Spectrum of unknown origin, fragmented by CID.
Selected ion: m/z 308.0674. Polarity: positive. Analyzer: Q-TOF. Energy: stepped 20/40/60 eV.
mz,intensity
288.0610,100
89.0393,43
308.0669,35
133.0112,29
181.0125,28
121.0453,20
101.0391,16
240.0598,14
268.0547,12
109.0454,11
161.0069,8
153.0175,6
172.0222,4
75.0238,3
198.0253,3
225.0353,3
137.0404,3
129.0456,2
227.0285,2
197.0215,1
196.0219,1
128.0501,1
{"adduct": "[M+H]+", "formula": "C14H11F2N3OS", "smiles": "Cn1cc(-c2nc(-c3ccccc3OC(F)F)cs2)cn1", "name": "4-[2-(difluoromethoxy)phenyl]-2-(1-methyl-1H-pyrazol-4-yl)-1,3-thiazole"}
